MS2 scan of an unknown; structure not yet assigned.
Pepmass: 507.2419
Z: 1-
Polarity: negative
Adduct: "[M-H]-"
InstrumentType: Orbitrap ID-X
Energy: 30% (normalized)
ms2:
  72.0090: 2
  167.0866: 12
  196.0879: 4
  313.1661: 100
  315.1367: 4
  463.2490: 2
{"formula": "C31H32N4O3", "smiles": "Cc1cc(Cn2cnc3c2CC(C(=O)O)N(C(=O)C(c2ccccc2)c2ccccc2)C3)ccc1N(C)C"}
